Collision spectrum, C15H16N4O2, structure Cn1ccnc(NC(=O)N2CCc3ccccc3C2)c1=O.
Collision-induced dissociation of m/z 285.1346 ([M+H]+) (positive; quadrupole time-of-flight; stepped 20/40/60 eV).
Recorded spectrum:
strong (>30%): 115.055 [C9H7+] 134.097 [C9H12N+] 142.066 [C10H8N+] 152.046 [C6H6N3O2+] 160.076 [C10H10NO+]
medium (5-30%): 91.055 [C7H7+] 105.070 [C8H9+] 109.040 [C5H5N2O+] 117.068 140.050 [C10H6N+] 285.135 [C15H17N4O2+]
